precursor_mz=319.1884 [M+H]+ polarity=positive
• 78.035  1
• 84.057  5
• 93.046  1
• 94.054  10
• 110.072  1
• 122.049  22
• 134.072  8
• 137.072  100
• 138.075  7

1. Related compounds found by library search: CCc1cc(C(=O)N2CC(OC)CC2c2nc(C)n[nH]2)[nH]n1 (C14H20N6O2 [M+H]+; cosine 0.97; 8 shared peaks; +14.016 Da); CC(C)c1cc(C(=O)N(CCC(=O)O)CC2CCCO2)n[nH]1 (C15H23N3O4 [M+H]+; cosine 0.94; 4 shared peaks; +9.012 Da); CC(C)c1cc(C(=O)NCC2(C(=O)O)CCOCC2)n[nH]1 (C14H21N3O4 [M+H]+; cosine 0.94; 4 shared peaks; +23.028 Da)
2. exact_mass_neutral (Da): 318.1804
3. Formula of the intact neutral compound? C15H22N6O2
4. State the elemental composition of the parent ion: C15H23N6O2+
5. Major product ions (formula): 137.072 C7H9N2O+; 134.072 C7H8N3+; 94.054 C5H6N2+; 84.057 C3H6N3+
6. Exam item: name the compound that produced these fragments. 5-[(2S,4R)-4-methoxy-1-[5-(propan-2-yl)-1H-pyrazole-3-carbonyl]pyrrolidin-2-yl]-3-methyl-1H-1,2,4-triazole
7. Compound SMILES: O(C)C1CC(c2nc(C)n[nH]2)N(C(=O)c2cc(C(C)C)[nH]n2)C1
8. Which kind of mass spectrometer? Bruker timsTOF Pro 2
9. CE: 60 eV
10. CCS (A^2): 179.5
